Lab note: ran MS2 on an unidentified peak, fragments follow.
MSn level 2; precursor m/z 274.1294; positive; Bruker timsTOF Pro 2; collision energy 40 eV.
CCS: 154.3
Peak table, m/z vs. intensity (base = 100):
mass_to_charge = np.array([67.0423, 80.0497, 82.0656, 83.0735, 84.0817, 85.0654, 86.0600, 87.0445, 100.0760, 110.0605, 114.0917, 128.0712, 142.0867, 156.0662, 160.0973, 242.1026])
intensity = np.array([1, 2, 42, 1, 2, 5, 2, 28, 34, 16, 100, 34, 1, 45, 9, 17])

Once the [M+H]+ adduct is accounted for, M = 274.1294 - 1.0073 = 273.1221 Da.
A 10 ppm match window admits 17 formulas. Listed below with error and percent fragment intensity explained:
C13H15N5O2 -1.7 ppm, 78%
C12H19NO6 +3.2 ppm, 99%
C10H16FN5O3 -5.8 ppm, 94%
C11H20N3O3P -7.7 ppm, 94%
C13H20FNO2S +8.2 ppm, 83%
The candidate C12H19NO6 wins on explained fragment intensity; error +3.2 ppm, RDBE 4.
Can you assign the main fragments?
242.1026 C11H16NO5+, loss of methanol (CH4O)
156.0662 C7H10NO3+, loss of C5H10O3
128.0712 C6H10NO2+, loss of C6H10O4
114.0917 C6H12NO+, loss of C6H8O5
100.0760 C5H10NO+, loss of C7H10O5
87.0445 C4H7O2+, loss of C8H13NO4
82.0656 C5H8N+, loss of C7H12O6
Formula C12H19NO6 - structure COCC1(C(=O)O)CCCN1C(=O)C1COCCO1.
